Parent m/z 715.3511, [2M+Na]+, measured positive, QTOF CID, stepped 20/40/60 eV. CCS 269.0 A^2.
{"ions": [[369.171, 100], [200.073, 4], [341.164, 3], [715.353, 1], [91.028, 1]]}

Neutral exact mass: 346.1805
Molecular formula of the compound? C18H23FN4O2
Write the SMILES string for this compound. COCCC1(C(=O)Nc2nnn(Cc3ccccc3F)c2C)CCC1
Proposed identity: N-{1-[(2-fluorophenyl)methyl]-5-methyl-1H-1,2,3-triazol-4-yl}-1-(2-methoxyethyl)cyclobutane-1-carboxamide
